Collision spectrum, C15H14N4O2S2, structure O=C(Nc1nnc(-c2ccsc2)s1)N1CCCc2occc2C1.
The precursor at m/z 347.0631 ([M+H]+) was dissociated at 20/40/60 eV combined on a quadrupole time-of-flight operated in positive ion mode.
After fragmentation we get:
strong (>30%): 138.0916 [C8H12NO+] 209.9794 [C7H4N3OS2+] 347.0633 [C15H15N4O2S2+]
medium (5-30%): 95.0496 [C6H7O+] 110.0061 110.0970 [C7H12N+] 136.0760 [C8H10NO+] 164.0710 [C9H10NO2+]
Collision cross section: 180.5
